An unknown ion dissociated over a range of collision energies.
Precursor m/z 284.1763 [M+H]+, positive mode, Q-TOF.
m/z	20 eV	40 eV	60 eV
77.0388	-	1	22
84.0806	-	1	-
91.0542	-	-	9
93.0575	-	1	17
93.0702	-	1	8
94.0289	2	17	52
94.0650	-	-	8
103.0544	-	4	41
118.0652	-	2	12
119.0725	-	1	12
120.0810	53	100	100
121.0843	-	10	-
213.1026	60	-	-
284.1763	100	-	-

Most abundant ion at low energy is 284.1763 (C17H22N3O+); at high energy it is 120.0810 (C8H10N+).
- Base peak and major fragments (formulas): 213.1026 C13H13N2O+, 120.0810 C8H10N+, 119.0725 C8H9N+, 118.0652 C8H8N+, 103.0544 C8H7+, 94.0289 C5H4NO+, 93.0575 C6H7N+, 77.0388 C6H5+
- What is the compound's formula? C17H21N3O
- Annotated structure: O=C(Nc1ccc(CCN2CCCC2)cc1)c1cc[nH]c1
